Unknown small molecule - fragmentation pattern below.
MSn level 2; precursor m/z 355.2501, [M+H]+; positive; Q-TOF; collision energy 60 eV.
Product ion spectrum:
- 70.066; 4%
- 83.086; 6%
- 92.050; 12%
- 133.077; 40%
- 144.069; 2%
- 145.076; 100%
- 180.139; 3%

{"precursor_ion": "C21H31N4O+", "fragments": "145.076 C9H9N2+, 133.077 C8H9N2+, 92.050 C6H6N+", "formula": "C21H30N4O", "rdbe": "9", "smiles": "Cc1ccn2c(CN3CCC(NC(=O)C4CCCCC4)CC3)cnc2c1"}
